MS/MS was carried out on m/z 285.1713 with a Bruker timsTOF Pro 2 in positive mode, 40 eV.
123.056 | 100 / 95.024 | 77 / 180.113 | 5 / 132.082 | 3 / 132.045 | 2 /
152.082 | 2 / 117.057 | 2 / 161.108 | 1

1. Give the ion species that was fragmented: [M+H]+
2. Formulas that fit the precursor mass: C16H20N4O (+1.1 ppm), C16H28S2 (+2.7 ppm), C10H22F2N4O3 (-6.9 ppm); 17 CHNOPSFCl formulas within 10 ppm
3. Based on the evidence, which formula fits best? C16H20N4O
4. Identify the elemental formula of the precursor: C16H21N4O+
5. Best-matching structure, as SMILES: N1(C)CCN(C(=O)c2cnn(CC)c2)c2ccccc2C1
